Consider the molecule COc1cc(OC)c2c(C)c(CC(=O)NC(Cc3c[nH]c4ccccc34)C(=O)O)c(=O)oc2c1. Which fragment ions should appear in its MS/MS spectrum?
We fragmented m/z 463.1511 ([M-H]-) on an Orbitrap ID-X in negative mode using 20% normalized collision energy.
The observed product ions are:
(116.050, 10.1)
(156.045, 6.9)
(203.081, 54.0)
(239.082, 100.0)
(265.098, 7.2)
(276.087, 8.5)
(302.102, 6.5)
(375.171, 7.3)
(419.161, 45.9)
(463.151, 16.3)
